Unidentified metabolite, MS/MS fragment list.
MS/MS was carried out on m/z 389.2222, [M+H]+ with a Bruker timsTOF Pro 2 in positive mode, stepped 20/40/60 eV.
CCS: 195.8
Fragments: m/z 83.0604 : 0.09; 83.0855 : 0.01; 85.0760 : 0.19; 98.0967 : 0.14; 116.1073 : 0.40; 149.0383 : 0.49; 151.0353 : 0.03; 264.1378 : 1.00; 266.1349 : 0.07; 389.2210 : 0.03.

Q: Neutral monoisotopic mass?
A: 388.2144
Q: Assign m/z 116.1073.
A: C6H14NO+
Q: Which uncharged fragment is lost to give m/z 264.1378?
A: C7H11NO
Q: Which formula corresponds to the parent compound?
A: C17H32N4O4S
Q: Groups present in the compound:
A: sulfonamide; urea; piperazine; morpholine
Q: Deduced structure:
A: CC1CN(S(=O)(=O)N2CCN(C(=O)NC3CCCCC3)CC2)CC(C)O1
Q: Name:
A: N-cyclohexyl-4-[(2,6-dimethylmorpholin-4-yl)sulfonyl]piperazine-1-carboxamide
